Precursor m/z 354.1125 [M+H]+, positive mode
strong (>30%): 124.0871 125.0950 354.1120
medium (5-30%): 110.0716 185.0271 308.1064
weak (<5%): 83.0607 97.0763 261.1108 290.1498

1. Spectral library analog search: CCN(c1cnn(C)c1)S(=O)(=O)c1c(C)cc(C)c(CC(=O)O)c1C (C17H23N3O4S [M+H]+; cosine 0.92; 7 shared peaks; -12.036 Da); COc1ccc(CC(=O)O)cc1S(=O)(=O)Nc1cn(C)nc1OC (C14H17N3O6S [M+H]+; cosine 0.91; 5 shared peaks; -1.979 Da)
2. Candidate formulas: C14H17FN5O3P (-0.2 ppm), C11H15F4N7S (+1.8 ppm), C15H19N3O5S (+1.9 ppm), C10H17ClF5N5O (+3.0 ppm); 93 CHNOPSFCl formulas within 10 ppm
3. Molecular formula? C15H19N3O5S
4. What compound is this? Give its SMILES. CCN(c1cnn(C)c1)S(=O)(=O)c1cc(CC(=O)O)ccc1OC
5. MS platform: Bruker timsTOF Pro 2
6. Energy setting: 20 eV
7. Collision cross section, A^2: 175.3
